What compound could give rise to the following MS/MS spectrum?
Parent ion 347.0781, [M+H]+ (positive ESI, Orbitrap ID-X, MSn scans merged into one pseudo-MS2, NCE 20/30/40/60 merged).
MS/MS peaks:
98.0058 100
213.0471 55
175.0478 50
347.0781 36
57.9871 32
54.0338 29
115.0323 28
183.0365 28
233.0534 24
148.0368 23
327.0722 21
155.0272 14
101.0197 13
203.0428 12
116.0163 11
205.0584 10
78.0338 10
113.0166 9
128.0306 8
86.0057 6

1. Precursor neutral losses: FH (hydrogen fluoride) to 327.0722
2. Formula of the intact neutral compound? C13H13F3N4O2S
3. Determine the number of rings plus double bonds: 8
4. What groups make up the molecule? amide, pyrazole, thiazole, trifluoromethyl
5. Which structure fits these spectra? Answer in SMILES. O=C(Cn1nc(C(F)(F)F)c2c1CCOC2)NCc1nccs1
